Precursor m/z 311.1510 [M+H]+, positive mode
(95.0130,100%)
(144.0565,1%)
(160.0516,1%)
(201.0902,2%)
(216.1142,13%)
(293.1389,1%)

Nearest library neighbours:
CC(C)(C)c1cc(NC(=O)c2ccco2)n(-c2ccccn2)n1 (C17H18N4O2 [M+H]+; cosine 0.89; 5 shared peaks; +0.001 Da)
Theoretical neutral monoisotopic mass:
310.1430
Candidate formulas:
C10H18N10S (+0.2 ppm), C17H18N4O2 (+2.4 ppm), C17H26OS2 (+3.9 ppm), C9H23ClN8S (-5.7 ppm); 31 CHNOPSFCl formulas within 10 ppm
Give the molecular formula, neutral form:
C17H18N4O2
Propose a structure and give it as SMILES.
CC(C)(C)c1cc(NC(=O)c2ccoc2)n(-c2ccccn2)n1
Compound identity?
N-[3-tert-butyl-1-(pyridin-2-yl)-1H-pyrazol-5-yl]furan-3-carboxamide
Instrument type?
Bruker timsTOF Pro 2
Collision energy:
40 eV
Collision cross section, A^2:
176.5
